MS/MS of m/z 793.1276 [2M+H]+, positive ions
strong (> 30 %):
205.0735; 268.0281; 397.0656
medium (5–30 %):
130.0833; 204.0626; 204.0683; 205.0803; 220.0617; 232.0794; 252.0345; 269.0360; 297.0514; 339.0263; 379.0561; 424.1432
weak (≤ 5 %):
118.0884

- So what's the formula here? C17H14F2N2O5S
- Detected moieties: carboxylic acid; lactam; aniline nitrogen; sulfonamide; benzene ring; aryl fluoride
- SMILES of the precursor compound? Fc1cccc(F)c1NS(=O)(=O)c1ccc(N2CC(C(=O)O)CC2=O)cc1
- What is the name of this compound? 1-{4-[(2,6-difluorophenyl)sulfamoyl]phenyl}-5-oxopyrrolidine-3-carboxylic acid
- MS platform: Bruker timsTOF Pro 2
- Which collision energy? 60 eV
- CCS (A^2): 262.9
